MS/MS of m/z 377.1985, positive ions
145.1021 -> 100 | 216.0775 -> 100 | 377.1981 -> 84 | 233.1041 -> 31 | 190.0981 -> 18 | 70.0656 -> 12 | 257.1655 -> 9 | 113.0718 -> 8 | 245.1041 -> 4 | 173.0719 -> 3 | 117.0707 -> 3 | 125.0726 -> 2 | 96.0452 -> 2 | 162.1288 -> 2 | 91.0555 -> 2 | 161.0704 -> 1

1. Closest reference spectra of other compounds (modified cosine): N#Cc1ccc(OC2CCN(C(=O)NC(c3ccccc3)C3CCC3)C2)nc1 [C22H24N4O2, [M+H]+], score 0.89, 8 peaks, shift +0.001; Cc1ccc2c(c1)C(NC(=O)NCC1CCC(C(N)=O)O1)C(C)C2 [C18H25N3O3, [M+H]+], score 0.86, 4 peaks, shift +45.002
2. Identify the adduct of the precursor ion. [M+H]+
3. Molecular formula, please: C22H24N4O2
4. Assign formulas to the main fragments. 233.1041 C11H13N4O2+, 216.0775 C11H10N3O2+, 190.0981 C10H12N3O+, 145.1021 C11H13+, 70.0656 C4H8N+
5. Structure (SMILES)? N#Cc1ccc(OC2CCN(C(=O)NCC3(Cc4ccccc4)CC3)C2)nc1
6. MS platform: Bruker timsTOF Pro 2
7. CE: 20 eV
8. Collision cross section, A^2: 194.5
